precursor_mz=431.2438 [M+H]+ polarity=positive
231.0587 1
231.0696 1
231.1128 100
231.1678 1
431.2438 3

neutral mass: 430.2369
candidate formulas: C23H34ClF3N2 (+0.6 ppm), C26H30N4O2 (-0.8 ppm), C21H30F4N4O (+2.2 ppm), C19H36F2O8 (-3.0 ppm), C17H38N2O8S (+3.8 ppm); 49 CHNOPSFCl formulas within 5 ppm
formula: C26H30N4O2
precursor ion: C26H31N4O2+
rdbe: 14
smiles: NC(=O)C1CCCN(c2ccc(C(=O)N3CCC(c4cc5ccccc5[nH]4)CC3)cc2)C1
instrument: Orbitrap ID-X
collision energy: NCE 20
